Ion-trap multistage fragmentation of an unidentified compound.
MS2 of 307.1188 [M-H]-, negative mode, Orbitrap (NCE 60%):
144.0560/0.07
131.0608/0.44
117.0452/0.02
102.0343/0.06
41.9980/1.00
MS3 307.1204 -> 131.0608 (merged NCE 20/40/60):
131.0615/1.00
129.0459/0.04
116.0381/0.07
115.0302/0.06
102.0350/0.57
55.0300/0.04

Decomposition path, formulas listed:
C17H15N4O2- -(C9H8N2O2)-> C8H7N2-
Determine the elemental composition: C17H16N4O2
Structure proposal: NC(=O)Cn1c(CNC(=O)c2ccccc2)nc2ccccc21
